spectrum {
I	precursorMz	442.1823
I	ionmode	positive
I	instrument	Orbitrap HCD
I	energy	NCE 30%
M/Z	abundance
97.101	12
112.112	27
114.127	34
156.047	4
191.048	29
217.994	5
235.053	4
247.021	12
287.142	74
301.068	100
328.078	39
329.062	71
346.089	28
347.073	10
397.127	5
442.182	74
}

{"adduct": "[M+H]+", "formula": "C20H31N3O4S2", "rdbe": "7", "smiles": "CC1CCC(NC(=O)C2CCN(S(=O)(=O)c3cc(C(=O)N(C)C)cs3)CC2)CC1", "name": "1-{[4-(DIMETHYLCARBAMOYL)THIOPHEN-2-YL]SULFONYL}-N-(4-METHYLCYCLOHEXYL)PIPERIDINE-4-CARBOXAMIDE"}
